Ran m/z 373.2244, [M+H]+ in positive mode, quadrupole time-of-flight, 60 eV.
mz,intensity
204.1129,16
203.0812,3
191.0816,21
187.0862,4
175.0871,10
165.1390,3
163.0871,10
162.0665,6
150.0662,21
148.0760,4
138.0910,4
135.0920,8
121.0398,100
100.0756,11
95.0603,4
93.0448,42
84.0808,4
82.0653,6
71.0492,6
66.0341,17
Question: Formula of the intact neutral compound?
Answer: C20H28N4O3
Question: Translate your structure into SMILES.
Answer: CC(C)C(=O)Nc1cc(C(=O)N2CCC(N3CCCCC3=O)CC2)ccn1
